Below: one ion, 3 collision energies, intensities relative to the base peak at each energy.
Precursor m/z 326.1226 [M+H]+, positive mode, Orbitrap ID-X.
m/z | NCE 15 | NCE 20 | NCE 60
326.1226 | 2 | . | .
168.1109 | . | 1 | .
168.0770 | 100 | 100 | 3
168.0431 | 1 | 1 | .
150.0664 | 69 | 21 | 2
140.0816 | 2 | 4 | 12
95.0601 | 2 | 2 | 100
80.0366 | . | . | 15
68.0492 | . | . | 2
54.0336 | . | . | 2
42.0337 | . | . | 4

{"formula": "C14H14F3N5O", "smiles": "n1ccccc1N(CC(F)(F)F)C(=O)c1cnc(N(C)C)cn1"}
